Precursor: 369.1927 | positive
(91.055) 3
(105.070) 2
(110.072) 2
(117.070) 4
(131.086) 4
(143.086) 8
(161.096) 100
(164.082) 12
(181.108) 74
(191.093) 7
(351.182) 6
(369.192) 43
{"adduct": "[M+H]+", "candidate_formulas": "C14H30Cl2N6O (-1.1 ppm), C17H25FN4O4 (-1.5 ppm), C20H24N4O3 (+1.6 ppm), C15H30FN2O5P (-6.0 ppm), C16H30ClFN2O4 (-6.5 ppm); 59 CHNOPSFCl formulas within 10 ppm", "formula": "C20H24N4O3", "groups": "amide; lactam; benzene ring; pyrazole", "smiles": "Cn1cc(N2CCC(NC(=O)C3(c4ccccc4)CCOCC3)C2=O)cn1", "instrument": "Bruker timsTOF Pro 2", "collision_energy": "20 eV", "ccs": "192.8"}
